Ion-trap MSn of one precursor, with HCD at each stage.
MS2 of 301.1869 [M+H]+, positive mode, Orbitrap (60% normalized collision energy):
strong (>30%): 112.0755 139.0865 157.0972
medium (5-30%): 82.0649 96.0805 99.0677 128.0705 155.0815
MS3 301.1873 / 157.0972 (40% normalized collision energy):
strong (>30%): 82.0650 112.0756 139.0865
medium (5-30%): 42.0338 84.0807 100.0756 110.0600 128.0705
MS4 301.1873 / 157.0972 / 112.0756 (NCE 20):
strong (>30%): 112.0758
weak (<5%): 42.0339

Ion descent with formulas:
C13H25N4O4+, minus C6H12N2O2 gives C7H13N2O2+, minus CH3NO gives C6H10NO+
FORMULA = C13H24N4O4
SMILES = CCCCNC(=O)NC(=O)CN1CCCC(O)(C(N)=O)C1
